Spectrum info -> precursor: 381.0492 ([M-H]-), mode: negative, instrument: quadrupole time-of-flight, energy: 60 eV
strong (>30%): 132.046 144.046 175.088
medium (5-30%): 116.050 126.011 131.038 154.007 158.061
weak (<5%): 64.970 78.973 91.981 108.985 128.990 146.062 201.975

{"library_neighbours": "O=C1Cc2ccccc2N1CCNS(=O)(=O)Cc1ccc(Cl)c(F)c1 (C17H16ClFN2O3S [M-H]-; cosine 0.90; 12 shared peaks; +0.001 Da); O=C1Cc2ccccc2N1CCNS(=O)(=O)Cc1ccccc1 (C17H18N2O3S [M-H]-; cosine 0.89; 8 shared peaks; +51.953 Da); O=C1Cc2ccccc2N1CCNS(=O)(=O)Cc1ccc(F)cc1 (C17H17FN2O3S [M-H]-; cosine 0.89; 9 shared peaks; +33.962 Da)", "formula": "C17H16ClFN2O3S", "fragments": "175.088 C10H11N2O-, 158.061 C10H8NO-, 144.046 C9H6NO-, 132.046 C8H6NO-, 116.050 C8H6N-", "smiles": "O=C1Cc2ccccc2N1CCNS(=O)(=O)Cc1cc(Cl)ccc1F"}
